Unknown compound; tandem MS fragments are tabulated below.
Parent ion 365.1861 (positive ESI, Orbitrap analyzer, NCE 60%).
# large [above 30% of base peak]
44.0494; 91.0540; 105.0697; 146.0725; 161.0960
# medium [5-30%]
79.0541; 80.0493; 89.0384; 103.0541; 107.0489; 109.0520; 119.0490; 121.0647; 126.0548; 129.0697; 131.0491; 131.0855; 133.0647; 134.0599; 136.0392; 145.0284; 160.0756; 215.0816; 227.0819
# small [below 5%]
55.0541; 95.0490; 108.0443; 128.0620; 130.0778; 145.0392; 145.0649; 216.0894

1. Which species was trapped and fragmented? [M+H]+
2. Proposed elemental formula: C22H24N2O3
3. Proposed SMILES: C1(C(=O)NCC2(c3ccccc3OC)CC2)CN(C)C(=O)c2ccccc21
